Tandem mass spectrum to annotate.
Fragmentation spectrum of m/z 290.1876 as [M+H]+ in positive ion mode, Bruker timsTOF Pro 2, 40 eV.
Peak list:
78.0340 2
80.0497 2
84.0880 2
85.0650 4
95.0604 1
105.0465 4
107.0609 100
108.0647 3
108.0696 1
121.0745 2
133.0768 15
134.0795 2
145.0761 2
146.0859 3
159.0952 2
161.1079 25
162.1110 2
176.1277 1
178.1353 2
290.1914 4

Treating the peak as [M+H]+ leaves a neutral of 290.1876 - 1.0073 = 289.1803 Da.
Within 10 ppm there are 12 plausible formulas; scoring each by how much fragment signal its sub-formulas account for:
C16H23N3O2 +4.5 ppm, 92%
C11H21F2N7 -8.0 ppm, 68%
C9H20FN9O +9.8 ppm, 86%
C16H23N3O2 was retained as the molecular formula: +4.5 ppm, RDBE 7, best fragment agreement.
Explained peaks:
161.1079 C10H13N2+, loss of C6H11NO2
133.0768 C8H9N2+, loss of C8H15NO2
107.0609 C6H7N2+, loss of C10H17NO2
105.0465 C6H5N2+, loss of C10H19NO2
85.0650 C5H9O+, loss of C11H15N3O
Candidate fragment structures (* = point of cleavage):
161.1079 *C1CCN(c2ccccn2)CC1
85.0650 *C1CCCOC1
Everything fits O=C(NC1CCN(c2ccccn2)CC1)C1CCCOC1, a C16H23N3O2 molecule.
